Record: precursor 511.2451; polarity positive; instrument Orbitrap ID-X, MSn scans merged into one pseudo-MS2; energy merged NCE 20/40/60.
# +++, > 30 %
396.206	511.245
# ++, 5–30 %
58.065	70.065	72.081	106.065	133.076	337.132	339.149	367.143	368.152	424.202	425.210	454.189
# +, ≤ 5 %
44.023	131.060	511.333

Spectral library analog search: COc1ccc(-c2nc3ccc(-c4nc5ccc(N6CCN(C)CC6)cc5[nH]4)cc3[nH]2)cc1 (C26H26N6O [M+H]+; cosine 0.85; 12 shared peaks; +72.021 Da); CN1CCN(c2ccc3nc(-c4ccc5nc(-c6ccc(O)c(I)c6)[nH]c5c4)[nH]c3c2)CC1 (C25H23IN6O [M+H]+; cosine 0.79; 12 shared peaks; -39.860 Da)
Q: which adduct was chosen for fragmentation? [M+H]+
Formula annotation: C29H30N6O3
Annotated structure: CN1CCN(c2ccc3nc(-c4ccc5nc(-c6cccc(OCCCC(=O)O)c6)[nH]c5c4)[nH]c3c2)CC1
